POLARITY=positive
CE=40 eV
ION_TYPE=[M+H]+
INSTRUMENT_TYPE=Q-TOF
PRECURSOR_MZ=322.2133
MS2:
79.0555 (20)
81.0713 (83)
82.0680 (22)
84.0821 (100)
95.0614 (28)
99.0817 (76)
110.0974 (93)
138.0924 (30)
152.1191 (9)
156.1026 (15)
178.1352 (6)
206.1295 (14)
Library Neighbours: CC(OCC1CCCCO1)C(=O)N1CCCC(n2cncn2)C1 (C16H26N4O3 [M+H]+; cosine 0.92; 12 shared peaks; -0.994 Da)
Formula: C17H27N3O3
Rdbe: 6
Smiles: C1C(n2cccn2)CCCN1C(=O)C(C)OCC1CCCCO1
